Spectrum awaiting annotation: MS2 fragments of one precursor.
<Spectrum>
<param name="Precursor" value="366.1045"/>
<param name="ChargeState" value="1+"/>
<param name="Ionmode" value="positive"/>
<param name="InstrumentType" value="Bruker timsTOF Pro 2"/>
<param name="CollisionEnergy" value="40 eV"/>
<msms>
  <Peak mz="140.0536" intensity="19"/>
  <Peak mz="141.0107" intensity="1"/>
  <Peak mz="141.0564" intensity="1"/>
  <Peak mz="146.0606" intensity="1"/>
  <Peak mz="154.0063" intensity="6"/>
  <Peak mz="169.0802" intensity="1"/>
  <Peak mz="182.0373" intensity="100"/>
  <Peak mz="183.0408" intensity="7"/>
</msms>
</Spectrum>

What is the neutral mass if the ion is [M+H]+? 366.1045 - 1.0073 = 365.0972 Da.
Elemental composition C17H20ClN3O2S (+2.0 ppm, RDBE 9), picked from 115 formulas within 10 ppm.
With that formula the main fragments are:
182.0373 C9H9ClNO+, loss of C8H12N2OS
140.0536 C7H10NS+, loss of C10H11ClN2O2
So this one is 2-(6-chloro-3,4-dihydro-2H-1,4-benzoxazin-4-yl)-N-[2-(5-methyl-1,3-thiazol-2-yl)propyl]acetamide, C17H20ClN3O2S, with SMILES c1c(Cl)ccc2c1N(CC(=O)NCC(C)c1ncc(C)s1)CCO2.
